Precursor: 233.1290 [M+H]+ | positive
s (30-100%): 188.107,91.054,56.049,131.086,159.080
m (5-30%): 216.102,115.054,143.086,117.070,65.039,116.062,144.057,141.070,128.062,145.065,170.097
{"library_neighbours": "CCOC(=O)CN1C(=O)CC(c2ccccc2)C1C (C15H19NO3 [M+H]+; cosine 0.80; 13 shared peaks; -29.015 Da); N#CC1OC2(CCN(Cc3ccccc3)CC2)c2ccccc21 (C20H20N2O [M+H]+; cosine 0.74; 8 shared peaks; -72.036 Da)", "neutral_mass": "232.1212", "candidate_formulas": "C6H16N8S (-0.6 ppm), C13H16N2O2 (+2.4 ppm), C10H17FN2O3 (-2.6 ppm); 4 CHNOPSFCl formulas within 5 ppm", "formula": "C13H16N2O2", "precursor_ion": "C13H17N2O2+", "fragments": "216.102 C13H14NO2+, 188.107 C12H14NO+, 159.080 C11H11O+, 143.086 C11H11+, 131.086 C10H11+, 115.054 C9H7+, 91.054 C7H7+, 56.049 C3H6N+", "neutral_losses": "H3N (ammonia) to 216.102; CH3NO (formamide (or NH3 + CO)) to 188.107", "name": "E1R", "smiles": "NC(=O)CN1C(=O)CC(c2ccccc2)C1C", "instrument": "Orbitrap ID-X, MSn scans merged into one pseudo-MS2", "collision_energy": "merged NCE 15/20/40/60"}
